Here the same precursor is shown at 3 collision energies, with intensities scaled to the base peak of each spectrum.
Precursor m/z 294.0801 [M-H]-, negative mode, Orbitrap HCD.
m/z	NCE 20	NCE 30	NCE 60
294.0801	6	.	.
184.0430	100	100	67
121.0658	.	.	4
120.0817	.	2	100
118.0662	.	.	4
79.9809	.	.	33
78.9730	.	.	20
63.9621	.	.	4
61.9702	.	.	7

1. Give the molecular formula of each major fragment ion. 184.0430 C8H10NO2S-, 79.9809 H2NO2S-, 78.9730 HNO2S-
2. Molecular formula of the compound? C14H17NO4S
3. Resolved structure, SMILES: Cc1ccc(S(=O)(=O)NC2C=CC(C(=O)O)C2)cc1C
